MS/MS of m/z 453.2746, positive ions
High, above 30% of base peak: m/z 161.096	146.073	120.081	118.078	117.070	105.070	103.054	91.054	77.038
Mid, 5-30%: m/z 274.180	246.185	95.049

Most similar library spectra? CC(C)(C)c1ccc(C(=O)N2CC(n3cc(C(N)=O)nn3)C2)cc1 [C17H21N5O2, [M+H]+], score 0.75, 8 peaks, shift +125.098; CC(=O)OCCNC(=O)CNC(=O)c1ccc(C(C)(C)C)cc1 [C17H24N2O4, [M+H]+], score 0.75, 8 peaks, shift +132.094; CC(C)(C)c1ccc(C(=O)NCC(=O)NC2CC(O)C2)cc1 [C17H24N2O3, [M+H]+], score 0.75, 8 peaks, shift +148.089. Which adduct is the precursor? [M+H]+. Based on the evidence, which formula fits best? C27H36N2O4. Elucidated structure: COC(=O)C(Cc1ccccc1)NC(=O)C(CC(C)C)NC(=O)c1ccc(C(C)(C)C)cc1. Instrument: Orbitrap ID-X, MSn scans merged into one pseudo-MS2. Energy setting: stepped or merged NCE 15/20/40/60.
